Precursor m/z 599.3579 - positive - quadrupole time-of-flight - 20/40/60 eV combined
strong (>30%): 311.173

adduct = [2M+Na]+
formula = C17H24N2O2
fragments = 311.173 C17H24N2NaO2+
